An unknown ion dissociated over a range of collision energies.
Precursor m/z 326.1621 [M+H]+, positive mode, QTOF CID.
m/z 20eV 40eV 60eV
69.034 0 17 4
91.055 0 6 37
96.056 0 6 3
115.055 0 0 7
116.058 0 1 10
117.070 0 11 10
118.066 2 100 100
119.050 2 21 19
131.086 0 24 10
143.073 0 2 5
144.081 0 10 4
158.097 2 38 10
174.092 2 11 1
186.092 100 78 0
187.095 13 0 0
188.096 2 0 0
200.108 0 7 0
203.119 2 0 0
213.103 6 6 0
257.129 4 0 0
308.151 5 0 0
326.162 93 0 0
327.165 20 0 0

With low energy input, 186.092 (C12H12NO+) is the prominent product ion; with high energy input, 118.066 (C8H8N+) is.
1. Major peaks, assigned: 186.092 C12H12NO+, 174.092 C11H12NO+, 158.097 C11H12N+, 118.066 C8H8N+, 91.055 C7H7+, 69.034 C4H5O+
2. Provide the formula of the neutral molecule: C17H19N5O2
3. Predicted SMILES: Cc1ccc(-c2nc(CCNC(=O)C(C)n3cncn3)co2)cc1
4. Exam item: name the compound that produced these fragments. N-{2-[2-(4-methylphenyl)-1,3-oxazol-4-yl]ethyl}-2-(1H-1,2,4-triazol-1-yl)propanamide
